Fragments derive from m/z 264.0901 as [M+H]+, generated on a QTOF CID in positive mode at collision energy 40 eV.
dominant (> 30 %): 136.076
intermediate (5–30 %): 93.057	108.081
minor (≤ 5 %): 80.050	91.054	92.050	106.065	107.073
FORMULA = C13H14ClN3O
SMILES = Cc1cc(C)c(CNc2ccc(Cl)cn2)c(=O)[nH]1
